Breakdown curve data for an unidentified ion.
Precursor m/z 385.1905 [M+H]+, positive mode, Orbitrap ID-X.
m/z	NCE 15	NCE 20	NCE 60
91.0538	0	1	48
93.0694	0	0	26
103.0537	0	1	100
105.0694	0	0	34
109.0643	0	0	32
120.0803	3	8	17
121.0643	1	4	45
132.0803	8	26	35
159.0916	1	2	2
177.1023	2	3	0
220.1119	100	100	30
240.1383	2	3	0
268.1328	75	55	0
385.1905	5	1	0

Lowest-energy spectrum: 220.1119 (C16H14N+) on top. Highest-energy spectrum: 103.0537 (C8H7+) on top.
- Can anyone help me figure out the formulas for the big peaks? 268.1328 C17H18NO2+, 220.1119 C16H14N+, 132.0803 C9H10N+, 121.0643 C8H9O+, 120.0803 C8H10N+, 109.0643 C7H9O+, 105.0694 C8H9+, 103.0537 C8H7+
- Formula: C25H24N2O2
- Report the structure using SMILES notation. c1cccc(C(CNC(=O)COc2cccc(C)c2)c2c[nH]c3ccccc23)c1
